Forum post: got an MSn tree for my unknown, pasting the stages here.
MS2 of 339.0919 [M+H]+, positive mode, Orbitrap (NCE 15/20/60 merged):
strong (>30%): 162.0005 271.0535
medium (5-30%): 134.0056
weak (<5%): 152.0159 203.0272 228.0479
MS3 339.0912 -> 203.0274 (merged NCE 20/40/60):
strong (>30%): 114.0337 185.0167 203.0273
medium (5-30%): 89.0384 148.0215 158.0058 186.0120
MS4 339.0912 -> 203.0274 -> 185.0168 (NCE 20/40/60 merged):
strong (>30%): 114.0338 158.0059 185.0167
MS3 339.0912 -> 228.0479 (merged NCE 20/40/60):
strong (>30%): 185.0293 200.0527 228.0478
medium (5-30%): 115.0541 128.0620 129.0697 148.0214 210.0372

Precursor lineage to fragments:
C17H15N4O2S+ -(C7H8N2O)-> C10H7N2OS+ -(H2O)-> C10H5N2S+
Formula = C17H14N4O2S
Smiles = O=C(NCC(c1ccco1)n1cccn1)c1ccc2ncsc2c1
